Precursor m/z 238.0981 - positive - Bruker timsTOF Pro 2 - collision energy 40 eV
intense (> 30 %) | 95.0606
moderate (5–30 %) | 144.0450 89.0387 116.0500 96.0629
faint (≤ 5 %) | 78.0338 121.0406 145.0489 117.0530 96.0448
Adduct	[M+H]+
Candidate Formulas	C14H11N3O (+2.6 ppm), C8H13F2N3O3 (-7.1 ppm), C9H11F4N3 (+8.1 ppm), C9H17FNO3P (-9.2 ppm); 11 CHNOPSFCl formulas within 10 ppm
Formula	C14H11N3O
Fragments	144.0450 C9H6NO+, 116.0500 C8H6N+, 95.0606 C5H7N2+
Smiles	O=C(Nc1ccncc1)c1cc2ccccc2[nH]1
